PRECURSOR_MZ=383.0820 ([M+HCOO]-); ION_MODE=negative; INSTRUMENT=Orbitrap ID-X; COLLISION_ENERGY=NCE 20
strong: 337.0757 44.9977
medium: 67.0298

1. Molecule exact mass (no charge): 338.0837
2. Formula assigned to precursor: C18H15N4O4S-
3. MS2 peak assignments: 337.0757 C17H13N4O2S-, 67.0298 C3H3N2-
4. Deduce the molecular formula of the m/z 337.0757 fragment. C17H13N4O2S-
5. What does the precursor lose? CH2O2 (formic acid from the adduct) to 337.0757
6. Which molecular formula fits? C17H14N4O2S
7. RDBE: 13
8. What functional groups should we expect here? amide, benzene ring, furan, pyrazole, thiazole
9. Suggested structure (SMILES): C(CNC(=O)c1ccc2ncsc2c1)(c1ccco1)n1cccn1
